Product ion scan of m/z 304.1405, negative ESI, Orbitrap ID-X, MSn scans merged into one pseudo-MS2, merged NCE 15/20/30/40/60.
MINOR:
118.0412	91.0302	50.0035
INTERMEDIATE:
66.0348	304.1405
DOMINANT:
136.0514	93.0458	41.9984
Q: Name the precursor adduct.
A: [M-H]-
Q: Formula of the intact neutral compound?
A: C14H19N5O3
Q: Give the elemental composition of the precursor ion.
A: C14H18N5O3-
Q: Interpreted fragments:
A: 136.0514 C6H6N3O-; 118.0412 C6H4N3-; 93.0458 C5H5N2-; 66.0348 C4H4N-; 41.9984 CNO-
Q: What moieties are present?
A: amide, urea, pyridine, pyrrolidine
Q: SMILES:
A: C1CC(NC(=O)Nc2ccc(C(N)=O)nc2)CN1C(=O)CC
